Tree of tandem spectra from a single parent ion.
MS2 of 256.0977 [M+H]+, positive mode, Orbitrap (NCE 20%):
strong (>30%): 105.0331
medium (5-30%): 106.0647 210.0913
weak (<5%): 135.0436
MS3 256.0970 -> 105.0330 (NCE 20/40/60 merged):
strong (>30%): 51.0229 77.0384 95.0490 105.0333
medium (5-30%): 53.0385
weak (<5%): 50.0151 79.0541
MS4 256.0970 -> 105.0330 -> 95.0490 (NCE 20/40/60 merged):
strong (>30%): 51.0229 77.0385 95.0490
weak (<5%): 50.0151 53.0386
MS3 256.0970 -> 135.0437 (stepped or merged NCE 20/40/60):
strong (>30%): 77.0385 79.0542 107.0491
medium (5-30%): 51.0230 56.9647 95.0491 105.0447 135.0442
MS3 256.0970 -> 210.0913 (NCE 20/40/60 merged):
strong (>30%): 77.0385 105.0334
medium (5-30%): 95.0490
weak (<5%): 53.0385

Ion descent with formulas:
C15H14NO3+ -(C8H9NO2)-> C7H5O+
C15H14NO3+ -(C7H7NO)-> C8H7O2+
C15H14NO3+ -(CH2O2)-> C14H12NO+
Best-fit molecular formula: C15H13NO3. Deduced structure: C(=O)(O)C(NC(=O)c1ccccc1)c1ccccc1.
